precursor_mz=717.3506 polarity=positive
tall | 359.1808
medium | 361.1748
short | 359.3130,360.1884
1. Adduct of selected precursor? [2M+H]+
2. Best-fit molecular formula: C20H26N2O2S
3. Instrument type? Bruker timsTOF Pro 2
4. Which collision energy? 20 eV
5. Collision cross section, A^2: 282.3
